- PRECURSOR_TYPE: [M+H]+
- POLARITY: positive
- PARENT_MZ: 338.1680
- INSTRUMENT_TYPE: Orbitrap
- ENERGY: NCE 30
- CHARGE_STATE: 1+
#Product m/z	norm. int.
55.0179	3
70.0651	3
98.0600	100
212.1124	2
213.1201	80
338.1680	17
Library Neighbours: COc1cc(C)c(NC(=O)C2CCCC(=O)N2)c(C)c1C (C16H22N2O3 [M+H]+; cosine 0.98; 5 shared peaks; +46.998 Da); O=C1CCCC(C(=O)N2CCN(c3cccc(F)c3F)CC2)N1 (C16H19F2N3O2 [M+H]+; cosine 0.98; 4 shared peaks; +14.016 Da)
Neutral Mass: 337.1602
Formula: C17H21F2N3O2
Fragments: 213.1201 C11H15F2N2+; 98.0600 C5H8NO+
Rdbe: 8
Smiles: O=C1CCCC(C(=O)Nc2cc(F)c(F)cc2N2CCCCC2)N1
